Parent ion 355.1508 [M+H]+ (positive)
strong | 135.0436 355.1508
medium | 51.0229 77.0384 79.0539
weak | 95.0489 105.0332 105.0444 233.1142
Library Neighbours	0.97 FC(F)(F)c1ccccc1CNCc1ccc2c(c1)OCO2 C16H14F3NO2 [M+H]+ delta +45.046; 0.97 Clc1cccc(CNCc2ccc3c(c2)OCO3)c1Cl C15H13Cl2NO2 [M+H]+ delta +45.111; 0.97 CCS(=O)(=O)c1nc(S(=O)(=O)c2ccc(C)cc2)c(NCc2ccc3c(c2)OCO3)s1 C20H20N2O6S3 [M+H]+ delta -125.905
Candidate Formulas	C17H26N2O2S2 (-0.1 ppm), C17H18N6O3 (-1.5 ppm), C17H23F5S (-1.5 ppm), C12H18F4N6O2 (+2.2 ppm), C15H27ClO7 (-2.8 ppm); 40 CHNOPSFCl formulas within 5 ppm
Formula	C17H18N6O3
Fragments	135.0436 C8H7O2+; 105.0332 C7H5O+; 95.0489 C6H7O+; 79.0539 C6H7+; 77.0384 C6H5+
Smiles	COCCNc1nc(NCc2ccc3c(c2)OCO3)nc2nccnc12
Instrument	Orbitrap ID-X, MSn scans merged into one pseudo-MS2
Collision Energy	stepped or merged NCE 15/20/40/45/60
